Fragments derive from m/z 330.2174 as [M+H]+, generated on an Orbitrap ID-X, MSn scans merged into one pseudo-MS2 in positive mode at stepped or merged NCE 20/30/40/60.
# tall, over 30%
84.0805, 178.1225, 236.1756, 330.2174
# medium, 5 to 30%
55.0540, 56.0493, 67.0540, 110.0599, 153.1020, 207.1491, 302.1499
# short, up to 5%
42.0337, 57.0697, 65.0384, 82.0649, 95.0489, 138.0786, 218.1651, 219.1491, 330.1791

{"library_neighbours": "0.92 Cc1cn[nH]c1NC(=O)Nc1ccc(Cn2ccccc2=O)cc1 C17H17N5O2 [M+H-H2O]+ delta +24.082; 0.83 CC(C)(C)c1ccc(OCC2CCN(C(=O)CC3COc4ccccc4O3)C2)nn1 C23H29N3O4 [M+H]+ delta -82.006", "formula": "C19H27N3O2", "smiles": "CC(C)(C)c1ccc(OCC2CCN(C(=O)C3CC=CC3)C2)nn1"}
